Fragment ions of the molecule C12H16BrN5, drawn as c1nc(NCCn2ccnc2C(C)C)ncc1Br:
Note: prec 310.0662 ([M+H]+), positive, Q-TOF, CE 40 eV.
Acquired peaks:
94.053 | 2; 111.092 | 10; 157.960 | 13; 158.958 | 4; 172.971 | 12; 173.967 | 6; 199.982 | 100
